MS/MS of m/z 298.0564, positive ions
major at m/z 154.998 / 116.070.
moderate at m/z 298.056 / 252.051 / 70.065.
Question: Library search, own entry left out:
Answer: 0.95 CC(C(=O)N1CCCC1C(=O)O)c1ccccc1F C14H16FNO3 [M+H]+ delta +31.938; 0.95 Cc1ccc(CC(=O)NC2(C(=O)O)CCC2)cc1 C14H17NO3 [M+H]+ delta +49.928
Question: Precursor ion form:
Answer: [M+H]+
Question: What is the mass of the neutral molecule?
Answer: 297.0493
Question: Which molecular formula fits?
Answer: C13H15NO3S2
Question: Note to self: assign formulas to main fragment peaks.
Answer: 154.998 C7H7S2+, 116.070 C5H10NO2+, 70.065 C4H8N+
Question: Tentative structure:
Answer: O=C(O)C1CCCN1C(=O)C1SCCc2sccc21
Question: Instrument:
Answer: Orbitrap ID-X
Question: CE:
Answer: NCE 20%
